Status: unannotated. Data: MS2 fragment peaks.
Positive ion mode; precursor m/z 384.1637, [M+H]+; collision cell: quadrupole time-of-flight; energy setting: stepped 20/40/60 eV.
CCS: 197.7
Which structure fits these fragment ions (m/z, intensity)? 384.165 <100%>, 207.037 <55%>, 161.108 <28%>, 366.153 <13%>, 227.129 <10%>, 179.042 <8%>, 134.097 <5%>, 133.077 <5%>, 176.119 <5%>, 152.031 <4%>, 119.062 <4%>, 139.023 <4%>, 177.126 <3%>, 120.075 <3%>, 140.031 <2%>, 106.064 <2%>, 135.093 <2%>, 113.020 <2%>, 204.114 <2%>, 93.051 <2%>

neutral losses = H2O (water) to 366.153
formula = C20H19F2N5O
smiles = O=C(Nc1ccc(N2CCCCC2)cn1)c1ccn(-c2c(F)cccc2F)n1
